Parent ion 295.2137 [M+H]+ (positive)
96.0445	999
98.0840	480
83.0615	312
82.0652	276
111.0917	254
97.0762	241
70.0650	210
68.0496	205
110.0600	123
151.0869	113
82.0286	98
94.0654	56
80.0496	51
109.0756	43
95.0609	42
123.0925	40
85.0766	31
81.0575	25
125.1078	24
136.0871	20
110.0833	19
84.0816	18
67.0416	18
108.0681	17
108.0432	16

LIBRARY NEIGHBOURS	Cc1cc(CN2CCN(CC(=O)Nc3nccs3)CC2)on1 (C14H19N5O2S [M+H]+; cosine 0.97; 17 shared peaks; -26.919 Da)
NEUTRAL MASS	294.2056
CANDIDATE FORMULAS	C15H26N4O2 (+2.9 ppm), C14H31ClN2O2 (-3.3 ppm), C10H27ClN8 (+5.8 ppm); 10 CHNOPSFCl formulas within 10 ppm
FORMULA	C15H26N4O2
FRAGMENTS	111.0917 C6H11N2+; 98.0840 C5H10N2+; 97.0762 C5H9N2+; 96.0445 C5H6NO+; 83.0615 C4H7N2+; 82.0652 C5H8N+; 70.0650 C4H8N+; 68.0496 C4H6N+
SMILES	Cc1cc(CN2CCN(CCC(=O)NC(C)C)CC2)on1
NAME	3-{4-[(3-methyl-1,2-oxazol-5-yl)methyl]piperazin-1-yl}-N-(propan-2-yl)propanamide
INSTRUMENT	Bruker timsTOF Pro 2
COLLISION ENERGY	60 eV
CCS	178.3
